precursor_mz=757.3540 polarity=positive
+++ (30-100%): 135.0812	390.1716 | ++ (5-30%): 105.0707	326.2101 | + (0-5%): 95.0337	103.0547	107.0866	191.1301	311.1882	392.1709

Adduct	[2M+Na]+
Formula	C19H29NO4S
Fragments	390.1716 C19H29NNaO4S+; 135.0812 C9H11O+; 105.0707 C8H9+
Smiles	COc1ccc(C)cc1CS(=O)(=O)CC(=O)N(C)C1CCCCC1C
Instrument	Bruker timsTOF Pro 2
Collision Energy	60 eV
Ccs	275.9
